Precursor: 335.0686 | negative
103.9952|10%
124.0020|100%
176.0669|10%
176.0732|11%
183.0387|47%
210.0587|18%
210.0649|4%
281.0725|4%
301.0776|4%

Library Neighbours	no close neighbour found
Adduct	[M-H]-
Neutral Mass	336.0755
Formula	C13H15F3N2O3S
Fragments	210.0587 C10H12NO2S-, 183.0387 C5H6F3N2O2-, 124.0020 C3HF3NO-, 103.9952 C3F2NO-
Groups	amide; imide; methoxy; urea; thioether; benzene ring; trifluoromethyl
Smiles	COc1cccc(CSCC(=O)NC(=O)NCC(F)(F)F)c1
Instrument	Bruker timsTOF Pro 2
Collision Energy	20 eV
Ccs	178.5
